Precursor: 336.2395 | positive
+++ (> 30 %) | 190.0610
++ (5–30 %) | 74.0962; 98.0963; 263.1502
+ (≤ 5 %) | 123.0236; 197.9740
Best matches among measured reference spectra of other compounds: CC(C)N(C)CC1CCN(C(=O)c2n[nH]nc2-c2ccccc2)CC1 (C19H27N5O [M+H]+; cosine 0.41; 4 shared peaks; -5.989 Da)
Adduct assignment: [M+H]+
Formula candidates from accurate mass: C17H29N5O2 (+0.3 ppm), C17H37NOS2 (+1.7 ppm), C15H34N3O3P (-4.6 ppm); 6 CHNOPSFCl formulas within 5 ppm
Molecular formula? C17H29N5O2
What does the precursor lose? C4H11N (diethylamine) to 263.1502
Q: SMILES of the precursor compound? CCN(CC)C(=O)Nc1cc(NC(=O)N(CC)CC)c(C)nc1C
Instrument: Orbitrap ID-X
CE: NCE 30%
